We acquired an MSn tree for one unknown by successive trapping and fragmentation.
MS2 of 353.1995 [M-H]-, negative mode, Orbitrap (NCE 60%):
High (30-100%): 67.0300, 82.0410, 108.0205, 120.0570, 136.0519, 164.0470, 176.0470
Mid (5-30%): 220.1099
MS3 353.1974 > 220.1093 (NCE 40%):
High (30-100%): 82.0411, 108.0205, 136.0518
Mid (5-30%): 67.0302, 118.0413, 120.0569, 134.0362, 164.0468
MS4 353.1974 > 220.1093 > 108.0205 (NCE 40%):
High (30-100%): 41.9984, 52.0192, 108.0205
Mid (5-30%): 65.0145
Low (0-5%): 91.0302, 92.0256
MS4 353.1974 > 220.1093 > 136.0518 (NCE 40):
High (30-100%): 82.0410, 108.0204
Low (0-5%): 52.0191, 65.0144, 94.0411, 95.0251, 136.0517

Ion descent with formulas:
C20H25N4O2- -(C9H11N)-> C11H14N3O2- -(C7H12O)-> C4H2N3O-
C20H25N4O2- -(C9H11N)-> C11H14N3O2- -(C5H8O)-> C6H6N3O-
formula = C20H26N4O2
smiles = Cc1cccc(N2CC(C(=O)Nc3ccnn3C(C)(C)C)CC2=O)c1C
